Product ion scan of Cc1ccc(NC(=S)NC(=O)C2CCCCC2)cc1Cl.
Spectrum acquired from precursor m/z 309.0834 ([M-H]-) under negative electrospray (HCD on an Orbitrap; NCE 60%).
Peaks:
41.998[33]
57.975[11]
126.092[100]
165.022[15]
